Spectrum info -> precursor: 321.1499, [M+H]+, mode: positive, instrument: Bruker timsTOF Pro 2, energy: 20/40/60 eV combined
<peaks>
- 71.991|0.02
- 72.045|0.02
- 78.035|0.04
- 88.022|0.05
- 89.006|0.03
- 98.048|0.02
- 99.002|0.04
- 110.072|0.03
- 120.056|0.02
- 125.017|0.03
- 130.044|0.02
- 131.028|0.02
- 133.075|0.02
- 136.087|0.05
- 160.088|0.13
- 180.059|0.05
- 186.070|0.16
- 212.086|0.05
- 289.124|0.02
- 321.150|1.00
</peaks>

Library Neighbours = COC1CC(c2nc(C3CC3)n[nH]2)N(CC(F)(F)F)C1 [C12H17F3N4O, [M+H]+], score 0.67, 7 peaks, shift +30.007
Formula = C14H20N6OS
Fragments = 212.086 C9H14N3OS+; 186.070 C7H12N3OS+; 180.059 C8H10N3S+; 160.088 C9H10N3+; 136.087 C7H10N3+
Groups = methoxy, pyrrolidine
Smiles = c1(C2CC(OC)CN2c2nc(CC)ns2)nc(C2CC2)n[nH]1
